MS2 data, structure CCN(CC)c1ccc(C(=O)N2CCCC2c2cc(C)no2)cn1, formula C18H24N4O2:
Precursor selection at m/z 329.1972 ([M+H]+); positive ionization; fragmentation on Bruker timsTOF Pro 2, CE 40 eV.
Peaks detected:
+++ (above 30% of base peak): m/z 149.071 [C8H9N2O+]; 177.103 [C10H13N2O+]
++ (5-30%): m/z 150.116 [C9H14N2+]
+ (below 5%): m/z 72.081 [C4H10N+]; 176.118 [C10H14N3+]; 179.117 [C10H15N2O+]
CCS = 179.4
